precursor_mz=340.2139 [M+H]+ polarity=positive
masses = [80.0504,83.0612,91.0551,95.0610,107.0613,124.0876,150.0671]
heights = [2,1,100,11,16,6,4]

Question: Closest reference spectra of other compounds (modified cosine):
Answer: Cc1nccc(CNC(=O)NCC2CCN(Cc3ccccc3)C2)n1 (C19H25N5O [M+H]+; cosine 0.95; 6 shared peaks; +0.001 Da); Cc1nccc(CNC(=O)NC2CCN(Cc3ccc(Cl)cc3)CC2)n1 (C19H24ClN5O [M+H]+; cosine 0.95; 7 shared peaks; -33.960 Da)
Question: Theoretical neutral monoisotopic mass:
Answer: 339.2059
Question: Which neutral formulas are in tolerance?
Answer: C16H34FNOS2 (+0.1 ppm), C19H25N5O (+2.1 ppm), C17H30N3O2P (-2.8 ppm), C14H31FN3O3P (-6.1 ppm); 21 CHNOPSFCl formulas within 10 ppm
Question: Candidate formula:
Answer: C19H25N5O
Question: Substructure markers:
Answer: 91.0551 = benzyl/tropylium
Question: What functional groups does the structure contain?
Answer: tertiary amine, urea, benzene ring, piperidine, pyrimidine
Question: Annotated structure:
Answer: Cc1nccc(CNC(=O)NC2CCN(Cc3ccccc3)CC2)n1
Question: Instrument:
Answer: Bruker timsTOF Pro 2
Question: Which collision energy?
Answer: 60 eV
Question: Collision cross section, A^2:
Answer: 185.3
